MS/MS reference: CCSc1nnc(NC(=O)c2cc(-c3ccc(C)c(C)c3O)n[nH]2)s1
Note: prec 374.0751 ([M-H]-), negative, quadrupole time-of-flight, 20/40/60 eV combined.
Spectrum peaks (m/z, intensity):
130.962 | 21 / 146.061 | 74 / 157.066 | 96 / 159.081 | 32 / 185.061 | 102 / 187.088 | 326
212.083 | 69 / 255.089 | 1000 / 345.035 | 26 / 374.074 | 712
CCS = 194.5
